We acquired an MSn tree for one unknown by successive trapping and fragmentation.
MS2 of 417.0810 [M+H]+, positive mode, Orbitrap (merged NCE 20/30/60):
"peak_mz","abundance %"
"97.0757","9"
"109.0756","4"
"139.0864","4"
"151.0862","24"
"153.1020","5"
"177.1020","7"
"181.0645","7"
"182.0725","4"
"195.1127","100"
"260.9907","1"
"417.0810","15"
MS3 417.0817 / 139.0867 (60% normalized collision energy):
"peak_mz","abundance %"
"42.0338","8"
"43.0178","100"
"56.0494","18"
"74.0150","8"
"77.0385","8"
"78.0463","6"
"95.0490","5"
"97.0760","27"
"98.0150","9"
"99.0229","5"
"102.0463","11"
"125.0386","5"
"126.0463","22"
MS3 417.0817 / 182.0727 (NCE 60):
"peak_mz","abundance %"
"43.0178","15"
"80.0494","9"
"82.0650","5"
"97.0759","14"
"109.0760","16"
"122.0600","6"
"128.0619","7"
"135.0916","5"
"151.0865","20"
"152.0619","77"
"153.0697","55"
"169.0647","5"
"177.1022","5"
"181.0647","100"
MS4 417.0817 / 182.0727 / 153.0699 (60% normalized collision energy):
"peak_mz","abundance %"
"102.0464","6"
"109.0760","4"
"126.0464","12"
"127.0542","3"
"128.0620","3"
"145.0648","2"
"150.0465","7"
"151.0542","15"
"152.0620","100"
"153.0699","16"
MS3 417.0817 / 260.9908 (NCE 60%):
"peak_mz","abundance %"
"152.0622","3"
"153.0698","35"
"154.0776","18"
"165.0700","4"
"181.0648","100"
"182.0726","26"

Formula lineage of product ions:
C20H22BrN2O3+, minus C13H11BrO2 gives C7H11N2O+
C20H22BrN2O3+, minus C7H12BrN2O2 gives C13H10O+, minus CHO gives C12H9+
C20H22BrN2O3+, minus C7H12N2O2 gives C13H10BrO+
{"formula": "C20H21BrN2O3", "smiles": "CC(=O)c1c(C)nn(CC(O)COc2ccc3cc(Br)ccc3c2)c1C"}
